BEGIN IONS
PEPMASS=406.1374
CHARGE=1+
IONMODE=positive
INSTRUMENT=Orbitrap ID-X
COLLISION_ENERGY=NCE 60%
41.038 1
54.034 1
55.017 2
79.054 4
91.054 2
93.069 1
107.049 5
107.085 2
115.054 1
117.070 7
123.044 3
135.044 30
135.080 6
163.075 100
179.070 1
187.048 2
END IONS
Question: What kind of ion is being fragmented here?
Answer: [M+H]+
Question: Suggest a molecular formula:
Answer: C20H18F3N3O3
Question: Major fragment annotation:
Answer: 163.075 C10H11O2+; 135.044 C8H7O2+; 117.070 C9H9+
Question: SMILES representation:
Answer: O=C(Cn1c(C(F)(F)F)nc2ccccc21)NCc1ccc2c(c1)OCCCO2
Question: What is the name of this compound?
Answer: N-[(3,4-DIHYDRO-2H-1,5-BENZODIOXEPIN-7-YL)METHYL]-2-[2-(TRIFLUOROMETHYL)-1H-1,3-BENZODIAZOL-1-YL]ACETAMIDE
